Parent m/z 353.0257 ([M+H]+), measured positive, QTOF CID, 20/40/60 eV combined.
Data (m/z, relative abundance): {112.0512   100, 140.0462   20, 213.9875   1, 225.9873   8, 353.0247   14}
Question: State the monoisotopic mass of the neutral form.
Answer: 352.0171
Question: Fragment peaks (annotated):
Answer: 225.9873 C9H9BrNO+, 140.0462 C5H6N3O2+, 112.0512 C4H6N3O+
Question: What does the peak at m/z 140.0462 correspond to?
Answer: C5H6N3O2+
Question: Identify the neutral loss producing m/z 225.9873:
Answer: C4H5N3O2
Question: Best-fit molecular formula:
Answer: C13H13BrN4O3
Question: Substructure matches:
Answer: amide; benzene ring; aryl bromide
Question: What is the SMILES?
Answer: Cn1cnn(CC(=O)N2CCOc3c(Br)cccc32)c1=O
